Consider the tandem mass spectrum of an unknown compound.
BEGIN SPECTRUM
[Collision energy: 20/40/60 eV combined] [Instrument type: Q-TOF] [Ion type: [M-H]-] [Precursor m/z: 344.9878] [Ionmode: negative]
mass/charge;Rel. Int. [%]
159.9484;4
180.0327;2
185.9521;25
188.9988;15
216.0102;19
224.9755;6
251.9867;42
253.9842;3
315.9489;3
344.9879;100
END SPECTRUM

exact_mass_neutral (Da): 345.9946
Assign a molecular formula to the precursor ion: C13H11Cl2N2O3S-
Fragment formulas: 251.9867 C11H7ClNO2S-; 159.9484 C6H2Cl2O-
Which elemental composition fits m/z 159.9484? C6H2Cl2O-
What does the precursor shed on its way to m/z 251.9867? C2H4ClNO
Q: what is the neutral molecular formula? C13H12Cl2N2O3S
Rings/DBs: 8
Functional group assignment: aniline nitrogen, sulfonamide, benzene ring, pyridine, aryl chloride
Canonical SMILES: CCOc1cc(Cl)c(S(=O)(=O)Nc2cccnc2)cc1Cl
